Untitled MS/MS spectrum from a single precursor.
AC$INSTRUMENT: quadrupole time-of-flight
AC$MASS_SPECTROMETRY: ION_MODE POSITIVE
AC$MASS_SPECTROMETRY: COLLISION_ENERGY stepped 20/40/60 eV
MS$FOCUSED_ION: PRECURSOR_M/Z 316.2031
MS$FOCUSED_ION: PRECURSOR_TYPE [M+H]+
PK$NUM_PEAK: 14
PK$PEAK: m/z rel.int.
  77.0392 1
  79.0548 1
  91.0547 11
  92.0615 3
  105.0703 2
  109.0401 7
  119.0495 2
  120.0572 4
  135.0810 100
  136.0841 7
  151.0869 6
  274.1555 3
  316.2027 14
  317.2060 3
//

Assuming [M+H]+, subtracting the adduct gives 316.2031 - 1.0073 = 315.1958 Da for the neutral.
Filtering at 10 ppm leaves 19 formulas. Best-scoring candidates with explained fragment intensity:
C15H26FN3O3 0.0 ppm, 86%
C18H25N3O2 +3.6 ppm, 90%
C13H26ClN7 +6.4 ppm, 81%
C15H29N3O2S -7.1 ppm, 86%
C11H22FN9O +8.5 ppm, 88%
The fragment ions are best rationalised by C18H25N3O2 (delta +3.6 ppm, RDBE 8).
What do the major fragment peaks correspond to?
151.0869 C8H11N2O+, loss of C10H15NO
135.0810 C9H11O+, loss of C9H15N3O
120.0572 C6H6N3+, loss of C12H20O2
109.0401 C5H5N2O+, loss of C13H21NO
91.0547 C7H7+, loss of C11H19N3O2; benzyl/tropylium
The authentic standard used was N-[(4-methoxy-3-methylphenyl)methyl]-N,3-dimethyl-1-(propan-2-yl)-1H-pyrazole-4-carboxamide, C18H25N3O2, SMILES COc1ccc(CN(C)C(=O)c2cn(C(C)C)nc2C)cc1C.
